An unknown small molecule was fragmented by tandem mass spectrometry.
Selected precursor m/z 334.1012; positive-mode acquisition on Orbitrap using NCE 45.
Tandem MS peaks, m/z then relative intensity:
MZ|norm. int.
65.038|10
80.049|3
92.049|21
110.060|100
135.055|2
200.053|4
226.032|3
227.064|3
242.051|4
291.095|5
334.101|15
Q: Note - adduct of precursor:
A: [M+H]+
Q: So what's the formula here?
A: C19H15N3OS
Q: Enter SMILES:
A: Cc1ccc(-c2csc3c(=O)n(Cc4ccccn4)cnc23)cc1
Q: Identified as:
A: 7-(4-METHYLPHENYL)-3-[(PYRIDIN-2-YL)METHYL]-3H,4H-THIENO[3,2-D]PYRIMIDIN-4-ONE
